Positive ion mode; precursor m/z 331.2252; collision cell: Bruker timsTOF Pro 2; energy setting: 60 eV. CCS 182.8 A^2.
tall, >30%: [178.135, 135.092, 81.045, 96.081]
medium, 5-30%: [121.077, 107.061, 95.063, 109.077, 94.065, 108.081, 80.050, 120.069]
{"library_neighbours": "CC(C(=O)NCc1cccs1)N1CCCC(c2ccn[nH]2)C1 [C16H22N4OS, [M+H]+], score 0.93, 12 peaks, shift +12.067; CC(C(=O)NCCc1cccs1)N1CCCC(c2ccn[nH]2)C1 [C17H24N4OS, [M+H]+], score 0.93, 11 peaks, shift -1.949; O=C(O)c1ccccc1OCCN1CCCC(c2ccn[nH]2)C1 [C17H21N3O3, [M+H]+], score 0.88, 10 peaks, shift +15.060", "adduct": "[M+H]+", "formula": "C17H26N6O", "smiles": "Cc1nn(C)c(C)c1NC(=O)C(C)N1CCCC(c2ccn[nH]2)C1"}
